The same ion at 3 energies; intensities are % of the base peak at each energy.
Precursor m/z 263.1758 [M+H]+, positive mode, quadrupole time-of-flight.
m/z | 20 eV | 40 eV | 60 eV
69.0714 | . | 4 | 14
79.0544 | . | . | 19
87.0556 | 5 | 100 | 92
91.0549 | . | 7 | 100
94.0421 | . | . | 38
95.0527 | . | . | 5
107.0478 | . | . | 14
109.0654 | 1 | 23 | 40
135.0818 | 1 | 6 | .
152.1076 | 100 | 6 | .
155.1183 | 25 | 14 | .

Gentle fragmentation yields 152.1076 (C9H14NO+) as the main ion, while stronger fragmentation makes 91.0549 (C7H7+) the main ion.
Question: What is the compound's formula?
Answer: C15H22N2O2
Question: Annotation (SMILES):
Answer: c1cc(C)cc(OCCNC(=O)NC2CCCC2)c1
